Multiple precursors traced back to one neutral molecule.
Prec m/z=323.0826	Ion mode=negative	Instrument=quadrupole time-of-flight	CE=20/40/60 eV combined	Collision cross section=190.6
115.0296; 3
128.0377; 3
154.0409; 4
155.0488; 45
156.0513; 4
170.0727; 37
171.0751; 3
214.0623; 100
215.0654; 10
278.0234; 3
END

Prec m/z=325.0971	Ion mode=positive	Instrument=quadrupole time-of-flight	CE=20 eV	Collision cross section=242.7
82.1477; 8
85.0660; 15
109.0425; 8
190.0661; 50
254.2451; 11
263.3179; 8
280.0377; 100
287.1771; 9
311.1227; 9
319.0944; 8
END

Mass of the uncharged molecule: 324.0899 from 323.0826 as [M-H]-, 324.0898 from 325.0971 as [M+H]+.
Question: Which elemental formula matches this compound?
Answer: C13H16N4O4S
Question: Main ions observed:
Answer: from the [M+H]+ precursor, 280.0377 C11H10N3O4S+
Question: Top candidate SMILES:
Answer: CN(C)S(=O)(=O)Nc1ccc(-c2nn(C)cc2C(=O)O)cc1
